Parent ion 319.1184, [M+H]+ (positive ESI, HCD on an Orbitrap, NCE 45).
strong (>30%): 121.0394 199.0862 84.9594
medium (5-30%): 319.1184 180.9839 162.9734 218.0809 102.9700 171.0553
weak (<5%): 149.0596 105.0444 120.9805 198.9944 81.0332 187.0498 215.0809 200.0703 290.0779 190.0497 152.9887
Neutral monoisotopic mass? 318.1117. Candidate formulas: C10H18N6O4S (+0.3 ppm), C18H14N4O2 (-1.7 ppm), C11H11FN10O (+3.1 ppm), C12H20Cl2N6 (-4.8 ppm); 32 CHNOPSFCl formulas within 5 ppm. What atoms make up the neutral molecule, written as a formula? C18H14N4O2. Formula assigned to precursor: C18H15N4O2+. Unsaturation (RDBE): 14. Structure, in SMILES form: CCn1cc(-c2nc(-c3ccncc3)no2)c(=O)c2ccccc21.
